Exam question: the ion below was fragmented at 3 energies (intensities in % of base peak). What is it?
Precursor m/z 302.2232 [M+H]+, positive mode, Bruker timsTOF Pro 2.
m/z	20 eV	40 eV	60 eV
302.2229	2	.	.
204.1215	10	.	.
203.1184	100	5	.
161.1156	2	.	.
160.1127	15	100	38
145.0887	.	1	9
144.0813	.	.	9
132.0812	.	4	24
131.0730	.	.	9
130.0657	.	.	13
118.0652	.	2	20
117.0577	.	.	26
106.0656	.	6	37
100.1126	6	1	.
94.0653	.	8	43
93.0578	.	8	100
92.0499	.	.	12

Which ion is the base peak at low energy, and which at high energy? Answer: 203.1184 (C12H15N2O+) and 93.0578 (C6H7N+), respectively.
{"fragments": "203.1184 C12H15N2O+, 160.1127 C11H14N+, 132.0812 C9H10N+, 130.0657 C9H8N+, 118.0652 C8H8N+, 117.0577 C8H7N+, 106.0656 C7H8N+, 94.0653 C6H8N+", "formula": "C18H27N3O", "smiles": "CN(CC1CCC1)C(=O)NC(c1ccccn1)C1CCCC1", "name": "3-(cyclobutylmethyl)-1-[cyclopentyl(pyridin-2-yl)methyl]-3-methylurea"}
